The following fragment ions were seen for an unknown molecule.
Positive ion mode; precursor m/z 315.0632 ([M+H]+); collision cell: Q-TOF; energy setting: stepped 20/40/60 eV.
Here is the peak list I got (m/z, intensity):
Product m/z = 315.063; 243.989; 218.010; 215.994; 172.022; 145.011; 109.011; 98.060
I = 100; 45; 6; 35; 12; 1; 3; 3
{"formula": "C16H14N2OS2", "smiles": "O=C(c1ccc(-c2nc3ccccc3s2)s1)N1CCCC1"}
